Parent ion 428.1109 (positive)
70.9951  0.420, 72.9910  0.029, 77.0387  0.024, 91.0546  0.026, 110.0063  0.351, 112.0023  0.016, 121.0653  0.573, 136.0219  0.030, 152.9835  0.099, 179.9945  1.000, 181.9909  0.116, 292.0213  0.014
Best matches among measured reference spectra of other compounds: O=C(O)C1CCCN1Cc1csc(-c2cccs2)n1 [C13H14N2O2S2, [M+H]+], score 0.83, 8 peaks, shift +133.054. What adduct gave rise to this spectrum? [M+H]+. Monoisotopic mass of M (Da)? 427.1024. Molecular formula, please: C21H21N3O3S2. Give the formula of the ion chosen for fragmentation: C21H22N3O3S2+. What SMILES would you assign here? c1(OC)ccc(CCC2(C)NC(=O)N(Cc3csc(-c4ccsc4)n3)C2=O)cc1. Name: 5-[2-(4-methoxyphenyl)ethyl]-5-methyl-3-{[2-(thiophen-3-yl)-1,3-thiazol-4-yl]methyl}imidazolidine-2,4-dione. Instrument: Bruker timsTOF Pro 2. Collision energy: 60 eV. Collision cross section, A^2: 187.9.
